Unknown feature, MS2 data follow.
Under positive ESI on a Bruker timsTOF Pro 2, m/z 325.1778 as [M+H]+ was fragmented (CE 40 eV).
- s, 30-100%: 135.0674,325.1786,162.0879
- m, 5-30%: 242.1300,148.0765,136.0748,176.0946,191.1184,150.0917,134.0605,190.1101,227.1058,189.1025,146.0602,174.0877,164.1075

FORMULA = C17H20N6O
SMILES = COc1cccc(N2CCN(c3ccc4nnc(C)n4n3)CC2)c1
